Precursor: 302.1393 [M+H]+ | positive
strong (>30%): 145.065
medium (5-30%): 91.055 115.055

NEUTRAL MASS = 301.1314
FORMULA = C17H19NO4
RDBE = 9
SMILES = Cc1ccc2oc(CN3CC4COCC4(C(=O)O)C3)cc2c1
INSTRUMENT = Bruker timsTOF Pro 2
COLLISION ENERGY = stepped 20/40/60 eV
CCS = 173.8
